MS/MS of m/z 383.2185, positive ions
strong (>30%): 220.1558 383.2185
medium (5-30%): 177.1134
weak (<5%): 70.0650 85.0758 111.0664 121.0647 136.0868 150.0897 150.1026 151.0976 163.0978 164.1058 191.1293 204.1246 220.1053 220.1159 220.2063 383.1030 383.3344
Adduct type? [M+H]+
Formula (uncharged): C20H26N6O2
Structural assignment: COc1cccc(CNC(=O)N2CCN(C3=CC4=NC(C)CN4C=N3)CC2)c1
Identify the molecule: N-[(3-METHOXYPHENYL)METHYL]-4-{2-METHYL-2H,3H-IMIDAZO[1,2-C]PYRIMIDIN-7-YL}PIPERAZINE-1-CARBOXAMIDE
Which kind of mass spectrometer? Orbitrap ID-X
CE: NCE 15/20/45/60 merged
